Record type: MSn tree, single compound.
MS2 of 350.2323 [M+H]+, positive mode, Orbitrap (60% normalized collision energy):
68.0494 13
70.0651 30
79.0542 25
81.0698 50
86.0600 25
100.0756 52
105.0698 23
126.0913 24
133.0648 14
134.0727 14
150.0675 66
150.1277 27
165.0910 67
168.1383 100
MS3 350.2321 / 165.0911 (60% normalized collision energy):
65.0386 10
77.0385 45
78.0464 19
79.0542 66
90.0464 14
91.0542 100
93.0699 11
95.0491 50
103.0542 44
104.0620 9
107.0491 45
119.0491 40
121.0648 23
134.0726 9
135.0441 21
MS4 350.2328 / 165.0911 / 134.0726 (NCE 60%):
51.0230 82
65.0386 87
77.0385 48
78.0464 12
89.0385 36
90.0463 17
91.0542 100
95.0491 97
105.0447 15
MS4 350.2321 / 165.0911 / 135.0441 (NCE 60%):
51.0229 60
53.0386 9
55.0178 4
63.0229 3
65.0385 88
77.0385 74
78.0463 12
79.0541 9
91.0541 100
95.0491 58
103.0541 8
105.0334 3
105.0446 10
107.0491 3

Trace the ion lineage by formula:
C20H32NO4+, minus C10H19NO2 gives C10H13O2+, minus CH3O gives C9H10O+
C20H32NO4+, minus C10H19NO2 gives C10H13O2+, minus C2H6 gives C8H7O2+
{"formula": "C20H31NO4", "smiles": "OC1CCN(C2CCCCC2OCCc2ccc(OC)c(OC)c2)C1", "name": "Vernakalant"}
